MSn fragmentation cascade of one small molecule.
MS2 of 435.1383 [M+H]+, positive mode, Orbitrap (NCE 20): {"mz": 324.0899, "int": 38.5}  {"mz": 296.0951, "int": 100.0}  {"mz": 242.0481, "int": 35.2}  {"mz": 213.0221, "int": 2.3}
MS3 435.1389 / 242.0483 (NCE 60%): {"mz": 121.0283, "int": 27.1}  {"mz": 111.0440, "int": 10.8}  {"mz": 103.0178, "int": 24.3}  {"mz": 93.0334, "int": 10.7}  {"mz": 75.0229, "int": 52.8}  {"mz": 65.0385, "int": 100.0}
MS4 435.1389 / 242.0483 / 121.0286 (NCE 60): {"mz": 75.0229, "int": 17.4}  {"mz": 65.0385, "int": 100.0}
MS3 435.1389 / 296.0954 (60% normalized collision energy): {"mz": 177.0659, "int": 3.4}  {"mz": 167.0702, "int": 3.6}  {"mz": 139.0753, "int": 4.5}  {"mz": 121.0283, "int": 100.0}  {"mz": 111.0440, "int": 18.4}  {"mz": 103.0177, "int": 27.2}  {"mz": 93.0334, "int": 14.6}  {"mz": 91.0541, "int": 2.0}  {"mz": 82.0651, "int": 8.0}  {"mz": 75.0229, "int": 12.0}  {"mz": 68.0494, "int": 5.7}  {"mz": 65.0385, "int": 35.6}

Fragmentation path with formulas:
C21H24FN2O5S+, minus C11H12FNO gives C10H12NO4S+, minus C3H7NO2S gives C7H5O2+
C21H24FN2O5S+, minus C7H6FNO gives C14H18NO4S+
{"formula": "C21H23FN2O5S", "smiles": "CCOC(=O)c1cccc(S(=O)(=O)N2CCC(C(=O)Nc3ccc(F)cc3)CC2)c1"}
